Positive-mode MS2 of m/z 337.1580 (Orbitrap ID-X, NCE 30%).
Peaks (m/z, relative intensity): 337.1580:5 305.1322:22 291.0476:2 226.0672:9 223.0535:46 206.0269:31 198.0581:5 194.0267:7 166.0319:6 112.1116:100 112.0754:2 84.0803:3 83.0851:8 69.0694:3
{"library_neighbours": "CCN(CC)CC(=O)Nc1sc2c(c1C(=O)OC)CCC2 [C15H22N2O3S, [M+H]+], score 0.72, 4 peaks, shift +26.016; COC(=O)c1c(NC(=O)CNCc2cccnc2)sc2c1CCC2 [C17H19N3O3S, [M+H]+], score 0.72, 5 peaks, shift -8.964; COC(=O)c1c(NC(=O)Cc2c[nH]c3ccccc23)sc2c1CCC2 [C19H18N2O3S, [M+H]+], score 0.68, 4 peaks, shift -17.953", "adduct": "[M+H]+", "formula": "C17H24N2O3S", "precursor_ion": "C17H25N2O3S+", "fragments": "305.1322 C16H21N2O2S+; 223.0535 C10H11N2O2S+; 206.0269 C10H8NO2S+; 198.0581 C9H12NO2S+; 194.0267 C9H8NO2S+; 166.0319 C8H8NOS+; 112.1116 C7H14N+; 83.0851 C6H11+", "neutral_losses": "CH4O (methanol) to 305.1322", "groups": "ester, amide, methoxy, secondary amine, thiophene", "smiles": "C(=O)(OC)c1c(NC(=O)CNC2CCCCC2)sc2c1CCC2"}
